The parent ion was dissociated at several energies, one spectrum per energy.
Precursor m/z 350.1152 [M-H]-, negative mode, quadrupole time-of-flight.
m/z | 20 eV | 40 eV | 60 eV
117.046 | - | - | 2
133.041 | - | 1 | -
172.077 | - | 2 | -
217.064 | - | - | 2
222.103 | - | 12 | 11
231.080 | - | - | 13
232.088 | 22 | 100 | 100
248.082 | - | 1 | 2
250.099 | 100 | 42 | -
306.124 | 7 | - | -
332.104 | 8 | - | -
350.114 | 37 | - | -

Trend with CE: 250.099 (C15H12N3O-) dominant early, 232.088 (C15H10N3-) dominant late.
What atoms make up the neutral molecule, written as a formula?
C19H17N3O4
Write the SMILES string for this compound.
Cc1cccc(-c2nc3ccccc3nc2O)c1NC(=O)CCC(=O)O
